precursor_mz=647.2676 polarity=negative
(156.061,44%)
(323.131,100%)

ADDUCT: [2M-H]-
FORMULA: C13H20N6O2S
SMILES: Cc1noc(C(C)(C)NC(=O)Nc2nnc(C(C)(C)C)s2)n1
NAME: 1-(5-tert-butyl-1,3,4-thiadiazol-2-yl)-3-[2-(3-methyl-1,2,4-oxadiazol-5-yl)propan-2-yl]urea
INSTRUMENT: Bruker timsTOF Pro 2
COLLISION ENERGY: 20/40/60 eV combined
CCS: 269.8
